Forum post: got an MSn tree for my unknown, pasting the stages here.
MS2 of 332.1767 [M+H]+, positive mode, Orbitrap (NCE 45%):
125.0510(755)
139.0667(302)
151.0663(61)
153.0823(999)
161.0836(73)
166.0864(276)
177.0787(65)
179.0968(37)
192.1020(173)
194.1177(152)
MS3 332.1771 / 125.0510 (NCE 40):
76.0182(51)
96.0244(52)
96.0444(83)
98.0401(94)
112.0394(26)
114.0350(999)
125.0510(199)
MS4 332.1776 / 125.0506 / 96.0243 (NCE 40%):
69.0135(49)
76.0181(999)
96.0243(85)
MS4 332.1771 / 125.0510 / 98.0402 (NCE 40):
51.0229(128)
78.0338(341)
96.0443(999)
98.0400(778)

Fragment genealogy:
C18H23FN3O2+, minus C12H17NO2 gives C6H6FN2+, minus CH3N gives C5H3FN+
C18H23FN3O2+, minus C12H17NO2 gives C6H6FN2+, minus CHN gives C5H5FN+
formula	C18H22FN3O2
smiles	C1CCN(c2cc(OC)cc(OC)c2)CCN1c1cccc(F)n1
